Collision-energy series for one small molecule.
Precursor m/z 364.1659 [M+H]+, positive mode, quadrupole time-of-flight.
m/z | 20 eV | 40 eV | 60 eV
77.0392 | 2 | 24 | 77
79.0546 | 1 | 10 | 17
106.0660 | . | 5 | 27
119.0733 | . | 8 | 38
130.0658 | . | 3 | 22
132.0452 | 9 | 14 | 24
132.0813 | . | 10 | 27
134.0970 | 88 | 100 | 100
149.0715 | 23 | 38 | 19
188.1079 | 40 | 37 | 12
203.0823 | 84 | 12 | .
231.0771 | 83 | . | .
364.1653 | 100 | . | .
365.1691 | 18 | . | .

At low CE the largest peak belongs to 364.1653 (C21H22N3O3+); by high CE, 134.0970 (C9H12N+) is largest.
1. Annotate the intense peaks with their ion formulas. 231.0771 C12H11N2O3+; 203.0823 C11H11N2O2+; 188.1079 C12H14NO+; 149.0715 C8H9N2O+; 134.0970 C9H12N+; 132.0813 C9H10N+; 132.0452 C8H6NO+; 130.0658 C9H8N+
2. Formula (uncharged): C21H21N3O3
3. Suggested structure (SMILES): CCc1ccc(N2CC(c3nc(COc4ccccc4)no3)CC2=O)cc1
